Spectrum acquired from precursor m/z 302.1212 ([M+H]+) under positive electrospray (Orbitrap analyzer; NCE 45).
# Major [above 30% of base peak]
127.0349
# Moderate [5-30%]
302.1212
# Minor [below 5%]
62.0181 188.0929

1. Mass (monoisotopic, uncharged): 301.1139
2. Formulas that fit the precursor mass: C15H13F2N5 (+0.1 ppm), C8H21FN5O2PS (+0.5 ppm), C10H19N7S2 (-1.4 ppm), C11H25Cl2N3S (-2.3 ppm); 16 CHNOPSFCl formulas within 5 ppm
3. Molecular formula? C15H13F2N5
4. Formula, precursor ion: C15H14F2N5+
5. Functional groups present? benzene ring; imidazole; pyrimidine; aryl fluoride
6. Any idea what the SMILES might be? Fc1cccc(F)c1CNc1ncnc2c1ncn2C1CC1
